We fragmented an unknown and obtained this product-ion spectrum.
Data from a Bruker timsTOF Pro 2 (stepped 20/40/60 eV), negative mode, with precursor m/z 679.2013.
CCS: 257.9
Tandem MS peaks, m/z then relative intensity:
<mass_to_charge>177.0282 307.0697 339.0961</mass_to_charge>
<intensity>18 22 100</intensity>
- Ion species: [2M-H]-
- Formula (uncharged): C16H15F3N2O3
- What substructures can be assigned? amide; methoxy; benzene ring; pyridine; trifluoromethyl
- Deduced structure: COC(Cc1ccccc1)C(=O)Nc1cc(C(F)(F)F)c[nH]c1=O
